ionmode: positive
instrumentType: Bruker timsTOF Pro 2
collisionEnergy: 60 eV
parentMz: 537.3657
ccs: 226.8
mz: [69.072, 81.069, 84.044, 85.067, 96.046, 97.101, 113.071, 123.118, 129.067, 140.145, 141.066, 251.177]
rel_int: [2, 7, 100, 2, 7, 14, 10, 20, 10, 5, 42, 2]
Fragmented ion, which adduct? [2M+H]+
Provide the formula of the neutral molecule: C14H24N2O3
Major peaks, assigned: 141.066 C6H9N2O2+, 129.067 C5H9N2O2+, 123.118 C9H15+, 97.101 C7H13+, 84.044 C4H6NO+
Rings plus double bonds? 4
What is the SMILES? C1CC(C(=O)NCC2CCOC2C(C)(C)C)NC1=O
